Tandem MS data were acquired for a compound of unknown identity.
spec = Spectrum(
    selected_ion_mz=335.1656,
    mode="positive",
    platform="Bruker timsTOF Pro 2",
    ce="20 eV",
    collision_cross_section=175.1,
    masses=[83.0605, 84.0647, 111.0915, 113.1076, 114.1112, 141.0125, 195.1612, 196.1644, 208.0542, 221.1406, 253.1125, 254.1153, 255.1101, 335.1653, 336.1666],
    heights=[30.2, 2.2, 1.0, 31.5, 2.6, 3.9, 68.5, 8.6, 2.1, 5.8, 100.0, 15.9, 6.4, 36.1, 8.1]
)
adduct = [M+H]+
formula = C15H22N6OS
smiles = CCN1CCN(C(=O)NCc2cscn2)CC1c1nccn1C
